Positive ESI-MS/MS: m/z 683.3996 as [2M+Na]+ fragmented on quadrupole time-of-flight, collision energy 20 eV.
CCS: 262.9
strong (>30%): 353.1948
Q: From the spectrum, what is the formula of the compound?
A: C18H26N4O2
Q: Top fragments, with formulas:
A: 353.1948 C18H26N4NaO2+
